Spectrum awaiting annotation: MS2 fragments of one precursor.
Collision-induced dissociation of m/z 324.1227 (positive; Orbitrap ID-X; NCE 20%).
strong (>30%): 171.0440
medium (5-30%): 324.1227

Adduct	[M+H]+
Formula	C19H17NO4
Smiles	COc1ccc(NC(=O)C2=Cc3ccccc3OC=C2)c(OC)c1
Name	N-(2,4-dimethoxyphenyl)-1-benzoxepine-4-carboxamide
